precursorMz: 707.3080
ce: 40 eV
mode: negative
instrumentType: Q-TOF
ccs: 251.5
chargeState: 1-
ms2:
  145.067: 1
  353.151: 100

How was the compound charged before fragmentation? [2M-H]-
Anyone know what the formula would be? C20H22N2O4
State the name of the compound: N-(5-hydroxy-1,2,3,4-tetrahydronaphthalen-1-yl)-2-[(2-methoxyphenyl)formamido]acetamide
Translate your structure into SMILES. c1ccc(C(=O)NCC(=O)NC2CCCc3c(O)cccc32)c(OC)c1
